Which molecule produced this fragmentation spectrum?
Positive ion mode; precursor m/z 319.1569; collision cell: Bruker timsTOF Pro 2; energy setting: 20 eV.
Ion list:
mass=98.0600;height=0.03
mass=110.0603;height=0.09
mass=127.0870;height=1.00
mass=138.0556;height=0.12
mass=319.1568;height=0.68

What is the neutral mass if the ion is [M+H]+? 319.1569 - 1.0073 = 318.1496 Da.
Accurate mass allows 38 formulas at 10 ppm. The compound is C16H19FN4O2 (+1.3 ppm, 9 rings plus double bonds).
How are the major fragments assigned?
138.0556 C7H8NO2+, loss of C9H12FN3
127.0870 C6H11N2O+, loss of C10H9FN2O
110.0603 C6H8NO+, loss of C10H12FN3O
98.0600 C5H8NO+, loss of C11H12FN3O
Substructure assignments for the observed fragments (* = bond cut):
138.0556 *C(=O)CN1CCC(C(*)=O)C1
127.0870 *CN1CCC(C(N)=O)C1
Correct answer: CN(Cc1cc(C#N)ccc1F)C(=O)CN1CCC(C(N)=O)C1 with formula C16H19FN4O2
